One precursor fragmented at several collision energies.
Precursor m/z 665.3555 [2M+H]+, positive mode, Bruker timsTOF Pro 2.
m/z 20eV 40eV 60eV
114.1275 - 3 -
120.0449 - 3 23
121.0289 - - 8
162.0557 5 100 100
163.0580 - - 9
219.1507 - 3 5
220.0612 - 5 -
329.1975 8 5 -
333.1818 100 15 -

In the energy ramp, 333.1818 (C18H25N2O4+) starts as the base peak and 162.0557 (C9H8NO2+) ends as it.
{"fragments": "333.1818 C18H25N2O4+, 162.0557 C9H8NO2+, 120.0449 C7H6NO+", "formula": "C18H24N2O4", "smiles": "CCC1CCCCN1C(=O)COC(=O)c1ccc(NC(C)=O)cc1"}
